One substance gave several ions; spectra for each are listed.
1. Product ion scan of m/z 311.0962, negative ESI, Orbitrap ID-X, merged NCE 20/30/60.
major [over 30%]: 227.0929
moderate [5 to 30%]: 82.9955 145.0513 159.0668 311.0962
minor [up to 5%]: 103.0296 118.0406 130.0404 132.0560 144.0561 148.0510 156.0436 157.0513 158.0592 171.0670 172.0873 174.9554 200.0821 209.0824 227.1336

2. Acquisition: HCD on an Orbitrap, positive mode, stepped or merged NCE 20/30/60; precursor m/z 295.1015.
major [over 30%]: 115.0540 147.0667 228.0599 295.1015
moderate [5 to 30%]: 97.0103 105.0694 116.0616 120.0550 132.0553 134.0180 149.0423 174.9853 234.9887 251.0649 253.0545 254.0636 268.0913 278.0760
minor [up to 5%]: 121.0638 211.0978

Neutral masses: 312.1035 from 311.0962 as [M-H]-; 312.1048 from 295.1015 as [M+H-H2O]+.
Q: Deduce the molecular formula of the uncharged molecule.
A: C16H16N4OS
Q: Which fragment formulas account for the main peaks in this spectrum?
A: from the [M-H]- precursor, 227.0929 C12H11N4O-; 159.0668 C8H7N4-; 145.0513 C7H5N4-; 132.0560 C7H6N3-; 82.9955 C4H3S-
Q: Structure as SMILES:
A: c1ccc2c(NCC(O)(c3cccs3)C3CC3)ncnc2n1
